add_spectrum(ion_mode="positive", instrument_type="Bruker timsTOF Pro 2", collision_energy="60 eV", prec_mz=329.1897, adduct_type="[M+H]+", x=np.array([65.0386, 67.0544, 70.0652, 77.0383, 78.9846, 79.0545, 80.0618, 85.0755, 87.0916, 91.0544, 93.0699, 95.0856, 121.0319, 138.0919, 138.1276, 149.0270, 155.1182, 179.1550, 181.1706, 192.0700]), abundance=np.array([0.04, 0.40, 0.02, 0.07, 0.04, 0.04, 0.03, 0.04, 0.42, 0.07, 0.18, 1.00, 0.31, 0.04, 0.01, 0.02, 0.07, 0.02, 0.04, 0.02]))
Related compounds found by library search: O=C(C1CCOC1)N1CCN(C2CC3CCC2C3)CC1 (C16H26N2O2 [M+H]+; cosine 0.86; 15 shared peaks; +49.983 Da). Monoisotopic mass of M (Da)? 328.1821. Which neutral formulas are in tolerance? C16H28N2O3S (+1.1 ppm), C14H30F2N2S2 (+1.8 ppm), C16H26ClFN4 (-1.8 ppm), C21H25FO2 (-4.4 ppm); 34 CHNOPSFCl formulas within 10 ppm. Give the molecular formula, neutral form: C16H28N2O3S. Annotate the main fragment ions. 155.1182 C8H15N2O+, 121.0319 C4H9O2S+, 95.0856 C7H11+, 93.0699 C7H9+, 91.0544 C7H7+, 87.0916 C4H11N2+, 77.0383 C6H5+, 67.0544 C5H7+. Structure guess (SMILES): CS(=O)(=O)CCCC(=O)N1CCN(C2CC3CCC2C3)CC1.
